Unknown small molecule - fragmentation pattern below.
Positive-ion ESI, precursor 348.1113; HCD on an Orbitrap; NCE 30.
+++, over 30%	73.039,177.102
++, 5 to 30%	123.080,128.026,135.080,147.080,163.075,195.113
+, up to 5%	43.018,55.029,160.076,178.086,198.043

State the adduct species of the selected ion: [M+H]+
What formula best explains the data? C17H18ClN3O3
What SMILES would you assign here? Cc1cccc(OCC(=O)NNC(=O)Nc2cccc(Cl)c2)c1C
